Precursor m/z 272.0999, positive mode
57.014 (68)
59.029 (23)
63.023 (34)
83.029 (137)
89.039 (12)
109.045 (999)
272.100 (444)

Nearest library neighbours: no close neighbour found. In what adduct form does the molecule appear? [M+H]+. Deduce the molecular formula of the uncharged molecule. C15H11F2N3. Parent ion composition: C15H12F2N3+. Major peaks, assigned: 109.045 C7H6F+. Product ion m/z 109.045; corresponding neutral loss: C8H6FN3. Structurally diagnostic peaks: 109.045 = fluorobenzyl. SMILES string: c1cc(F)cc2c(NCc3ccc(F)cc3)ncnc12. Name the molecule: Spautin-1. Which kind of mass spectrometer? Orbitrap ID-X, MSn scans merged into one pseudo-MS2. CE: NCE 20/40/45/60 merged.
